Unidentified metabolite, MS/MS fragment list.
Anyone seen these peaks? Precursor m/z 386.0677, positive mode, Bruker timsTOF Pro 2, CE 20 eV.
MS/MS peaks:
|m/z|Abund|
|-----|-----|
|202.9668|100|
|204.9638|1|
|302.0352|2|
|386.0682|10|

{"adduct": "[M+H]+", "formula": "C16H17Cl2N3O4", "rdbe": "9", "groups": "amide; methoxy; benzene ring; pyrrolidine; aryl chloride", "smiles": "COc1cc(Cl)c(Cl)cc1C(=O)N1CC(OC)CC1c1nc(C)no1"}
